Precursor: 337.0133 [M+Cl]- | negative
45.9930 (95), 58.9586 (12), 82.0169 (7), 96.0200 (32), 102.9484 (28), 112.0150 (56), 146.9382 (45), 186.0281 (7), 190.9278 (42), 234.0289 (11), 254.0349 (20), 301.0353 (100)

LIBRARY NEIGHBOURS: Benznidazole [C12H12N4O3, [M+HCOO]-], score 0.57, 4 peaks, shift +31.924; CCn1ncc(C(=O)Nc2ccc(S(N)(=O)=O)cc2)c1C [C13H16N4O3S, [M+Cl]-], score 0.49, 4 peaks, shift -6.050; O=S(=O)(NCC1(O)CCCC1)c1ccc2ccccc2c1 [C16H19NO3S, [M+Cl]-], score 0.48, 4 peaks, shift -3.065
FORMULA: C8H7F5N4O3
FRAGMENTS: 301.0353 C8H6F5N4O3-, 254.0349 C8H5F5N3O-, 112.0150 C3H2N3O2-, 96.0200 C3H2N3O-, 45.9930 NO2-
CLASS: Organic nitro compounds
SMILES: O=C(Cn1ccnc1[N+](=O)[O-])NCC(F)(F)C(F)(F)F
NAME: EF-5
INSTRUMENT: Orbitrap ID-X
COLLISION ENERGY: merged NCE 15/20/60
